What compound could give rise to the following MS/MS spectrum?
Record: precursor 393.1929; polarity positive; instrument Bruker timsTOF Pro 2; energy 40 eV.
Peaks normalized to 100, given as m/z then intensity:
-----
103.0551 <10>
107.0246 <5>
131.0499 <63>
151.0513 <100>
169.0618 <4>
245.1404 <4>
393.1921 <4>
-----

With [M+H]+ as the ion type, we get M = 393.1929 - 1.0073 = 392.1856.
Even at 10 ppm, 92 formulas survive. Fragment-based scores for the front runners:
C15H24N10OS +0.2 ppm, 100%
C19H25FN4O4 -0.9 ppm, 100%
C22H24N4O3 +2.0 ppm, 100%
C20H29N2O4P -2.2 ppm, 100%
Equal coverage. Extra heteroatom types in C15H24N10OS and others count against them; C22H24N4O3 stands (+2.0 ppm, RDBE 13).
Proposed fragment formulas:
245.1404 C13H17N4O+, loss of C9H8O2
151.0513 C7H7N2O2+, loss of C15H18N2O
131.0499 C9H7O+, loss of C13H18N4O2
107.0246 C5H3N2O+, loss of C17H22N2O2
103.0551 C8H7+, loss of C14H18N4O3
The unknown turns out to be 2-(4-ethenylbenzoyl)-5-{5H,6H,8H-imidazo[2,1-c][1,4]oxazine-2-carbonyl}-2,5-diazabicyclo[2.2.2]octane; its formula is C22H24N4O3 and its SMILES is C=Cc1ccc(C(=O)N2CC3CCC2CN3C(=O)c2cn3c(n2)COCC3)cc1.
Isomers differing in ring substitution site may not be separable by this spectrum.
